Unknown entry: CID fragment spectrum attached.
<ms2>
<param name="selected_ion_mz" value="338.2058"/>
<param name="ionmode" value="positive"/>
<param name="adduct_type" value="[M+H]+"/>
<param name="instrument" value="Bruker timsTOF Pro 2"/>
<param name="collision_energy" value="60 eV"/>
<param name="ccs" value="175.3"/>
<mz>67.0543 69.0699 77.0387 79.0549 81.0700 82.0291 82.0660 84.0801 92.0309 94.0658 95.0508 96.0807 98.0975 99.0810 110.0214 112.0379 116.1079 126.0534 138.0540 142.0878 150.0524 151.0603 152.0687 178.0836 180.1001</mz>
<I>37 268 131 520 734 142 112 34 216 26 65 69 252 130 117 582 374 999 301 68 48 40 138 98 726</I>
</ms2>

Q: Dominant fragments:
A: 180.1001 C8H13F3N+, 138.0540 C7H8NO2+, 126.0534 C4H7F3N+, 116.1079 C6H14NO+, 112.0379 C3H5F3N+, 98.0975 C6H12N+, 81.0700 C6H9+, 69.0699 C5H9+
Q: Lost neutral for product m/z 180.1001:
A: C7H14N2O2
Q: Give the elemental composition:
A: C15H26F3N3O2
Q: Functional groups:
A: alcohol, tertiary amine, urea, piperidine, trifluoromethyl
Q: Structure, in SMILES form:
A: O=C(NCC1CCN(CC(F)(F)F)CC1)N1CCC(CO)CC1
Q: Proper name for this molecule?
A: 4-(hydroxymethyl)-N-{[1-(2,2,2-trifluoroethyl)piperidin-4-yl]methyl}piperidine-1-carboxamide
